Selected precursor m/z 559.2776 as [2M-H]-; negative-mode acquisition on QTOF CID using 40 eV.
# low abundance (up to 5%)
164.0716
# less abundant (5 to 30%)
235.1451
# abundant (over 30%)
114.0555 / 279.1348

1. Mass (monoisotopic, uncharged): 280.1423
2. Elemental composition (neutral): C14H20N2O4
3. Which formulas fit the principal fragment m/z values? 279.1348 C14H19N2O4-; 235.1451 C13H19N2O2-; 114.0555 C5H8NO2-
4. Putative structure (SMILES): O=C(O)C1CCN(C(=O)Cc2c(CC)noc2CC)C1
